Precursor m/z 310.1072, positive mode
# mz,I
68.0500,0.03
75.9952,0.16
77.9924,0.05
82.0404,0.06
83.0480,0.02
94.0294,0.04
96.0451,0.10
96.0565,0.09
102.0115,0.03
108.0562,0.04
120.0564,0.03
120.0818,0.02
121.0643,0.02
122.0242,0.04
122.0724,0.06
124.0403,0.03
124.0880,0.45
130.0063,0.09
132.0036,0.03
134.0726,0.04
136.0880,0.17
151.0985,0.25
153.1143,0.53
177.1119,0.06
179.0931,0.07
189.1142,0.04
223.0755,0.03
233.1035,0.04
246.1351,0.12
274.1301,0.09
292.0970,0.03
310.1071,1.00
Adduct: [M+H]+
State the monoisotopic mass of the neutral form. 309.0993
Possible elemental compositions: C18H15NO4 (-0.6 ppm), C13H16ClN5O2 (+2.2 ppm), C12H21Cl2N3O2 (-3.7 ppm), C6H18F3N7S2 (-5.8 ppm); 47 CHNOPSFCl formulas within 10 ppm
What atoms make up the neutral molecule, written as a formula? C13H16ClN5O2
Precursor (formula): C13H17ClN5O2+
Can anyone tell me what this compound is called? 2-(5-chloro-3-methyl-1,2-oxazol-4-yl)-1-[3-(4H-1,2,4-triazol-3-yl)piperidin-1-yl]ethan-1-one
2D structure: c1(CC(=O)N2CCCC(c3nnc[nH]3)C2)c(C)noc1Cl
Instrument: Bruker timsTOF Pro 2
Energy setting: 20/40/60 eV combined
Collision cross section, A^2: 165.0
